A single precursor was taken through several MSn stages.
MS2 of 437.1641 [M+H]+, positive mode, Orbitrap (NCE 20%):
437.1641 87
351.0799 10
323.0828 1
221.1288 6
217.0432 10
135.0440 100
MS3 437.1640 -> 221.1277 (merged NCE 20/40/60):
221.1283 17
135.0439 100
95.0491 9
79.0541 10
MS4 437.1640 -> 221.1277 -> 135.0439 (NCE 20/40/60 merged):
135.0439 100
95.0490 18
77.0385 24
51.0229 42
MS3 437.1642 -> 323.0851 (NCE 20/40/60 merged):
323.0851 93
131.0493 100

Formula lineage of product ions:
C23H25N4O3S+ -(C11H8N2OS)-> C12H17N2O2+ -(C4H10N2)-> C8H7O2+
formula	C23H24N4O3S
smiles	c1c(CN2CCN(C(=O)Cc3csc(Nc4ccccc4)n3)CC2)ccc2c1OCO2
